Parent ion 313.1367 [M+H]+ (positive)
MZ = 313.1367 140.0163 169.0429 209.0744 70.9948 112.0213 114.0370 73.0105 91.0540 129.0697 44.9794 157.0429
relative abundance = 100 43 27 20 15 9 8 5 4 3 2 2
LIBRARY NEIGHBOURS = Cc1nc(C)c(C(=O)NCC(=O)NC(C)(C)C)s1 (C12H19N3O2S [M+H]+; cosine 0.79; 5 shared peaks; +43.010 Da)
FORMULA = C18H20N2OS
FRAGMENTS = 209.0744 C10H13N2OS+, 169.0429 C7H9N2OS+, 140.0163 C6H6NOS+
DIAGNOSTIC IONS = 91.0540 = benzyl/tropylium
GROUPS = amide, benzene ring, thiazole
SMILES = Cc1nc(C)c(C(=O)N2CC3(CC(c4ccccc4)C3)C2)s1
NAME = 2-(2,4-dimethyl-1,3-thiazole-5-carbonyl)-6-phenyl-2-azaspiro[3.3]heptane
INSTRUMENT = Orbitrap ID-X
COLLISION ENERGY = stepped or merged NCE 20/45/60
